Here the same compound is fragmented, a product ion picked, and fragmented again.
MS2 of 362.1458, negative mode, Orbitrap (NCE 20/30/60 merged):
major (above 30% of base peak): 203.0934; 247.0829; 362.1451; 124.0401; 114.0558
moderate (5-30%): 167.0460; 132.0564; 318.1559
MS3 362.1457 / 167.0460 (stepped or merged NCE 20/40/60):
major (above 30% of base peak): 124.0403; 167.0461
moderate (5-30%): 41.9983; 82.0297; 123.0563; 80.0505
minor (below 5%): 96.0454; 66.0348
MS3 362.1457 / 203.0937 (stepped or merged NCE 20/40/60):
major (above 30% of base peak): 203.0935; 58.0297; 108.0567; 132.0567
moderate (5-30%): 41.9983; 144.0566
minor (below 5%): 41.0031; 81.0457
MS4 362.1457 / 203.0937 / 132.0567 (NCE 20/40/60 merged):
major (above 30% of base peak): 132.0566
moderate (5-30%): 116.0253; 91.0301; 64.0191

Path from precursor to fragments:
C16H20N5O5-, minus C9H13N3O2 gives C7H7N2O3-
C16H20N5O5-, minus C6H9NO4 gives C10H11N4O-, minus C3H5NO gives C7H6N3-
What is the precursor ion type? [M-H]-
What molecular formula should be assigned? C16H21N5O5
Identify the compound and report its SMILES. C1CC(C(=O)O)N(C(=O)C(Cc2cnc[nH]2)NC(=O)C2CCC(=O)N2)C1
Compound: Pglu-his-pro
